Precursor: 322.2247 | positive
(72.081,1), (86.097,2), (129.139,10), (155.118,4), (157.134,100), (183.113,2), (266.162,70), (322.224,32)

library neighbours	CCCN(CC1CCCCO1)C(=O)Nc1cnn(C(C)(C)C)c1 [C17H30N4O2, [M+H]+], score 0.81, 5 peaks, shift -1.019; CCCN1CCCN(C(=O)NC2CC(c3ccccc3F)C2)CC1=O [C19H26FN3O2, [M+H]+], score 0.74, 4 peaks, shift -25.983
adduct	[M+H]+
neutral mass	321.2165
formula	C16H27N5O2
precursor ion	C16H28N5O2+
fragments	266.162 C12H20N5O2+, 157.134 C8H17N2O+, 129.139 C7H17N2+
neutral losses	C4H8 (butene) to 266.162
groups	lactam, urea, pyrazole
smiles	CCCN1CCCN(C(=O)Nc2cnn(C(C)(C)C)c2)CC1=O
name	N-(1-tert-butyl-1H-pyrazol-4-yl)-3-oxo-4-propyl-1,4-diazepane-1-carboxamide
instrument	Bruker timsTOF Pro 2
collision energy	20 eV
ccs	183.8
